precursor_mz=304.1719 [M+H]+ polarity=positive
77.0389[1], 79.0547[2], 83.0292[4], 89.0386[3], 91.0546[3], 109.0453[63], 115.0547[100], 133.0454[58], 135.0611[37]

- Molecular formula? C18H22FNO2
- Which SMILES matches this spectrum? CC1(C)C(NC(=O)C2(c3cccc(F)c3)CC2)C2CCOC21
- Instrument: Bruker timsTOF Pro 2
- Collision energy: 60 eV
